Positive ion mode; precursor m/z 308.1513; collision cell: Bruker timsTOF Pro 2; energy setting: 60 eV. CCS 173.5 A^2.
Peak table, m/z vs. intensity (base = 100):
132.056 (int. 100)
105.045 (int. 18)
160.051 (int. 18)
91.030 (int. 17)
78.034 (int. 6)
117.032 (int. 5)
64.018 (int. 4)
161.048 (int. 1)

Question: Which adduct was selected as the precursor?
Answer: [M+H]+
Question: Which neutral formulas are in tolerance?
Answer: C14H18FN5O2 (-1.4 ppm), C17H17N5O (+2.3 ppm), C13H23ClFN3O2 (-7.4 ppm), C14H23F2NO2S (+7.4 ppm), C14H21N5OS (-8.7 ppm); 24 CHNOPSFCl formulas within 10 ppm
Question: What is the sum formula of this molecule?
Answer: C17H17N5O
Question: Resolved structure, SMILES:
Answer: Cn1cnc2cc(C(=O)N(Cc3ccccn3)C3CC3)cnc21
